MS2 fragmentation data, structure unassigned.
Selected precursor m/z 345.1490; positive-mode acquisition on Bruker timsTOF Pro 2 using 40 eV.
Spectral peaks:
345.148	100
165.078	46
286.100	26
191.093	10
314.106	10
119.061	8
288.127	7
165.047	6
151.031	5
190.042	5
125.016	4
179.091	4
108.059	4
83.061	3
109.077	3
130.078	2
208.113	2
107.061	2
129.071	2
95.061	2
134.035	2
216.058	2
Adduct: [M+H]+
Formula: C18H21ClN4O
Smiles: CNC(=O)c1ccc(N2CCC(C)(c3cccc(Cl)c3)CC2)nn1
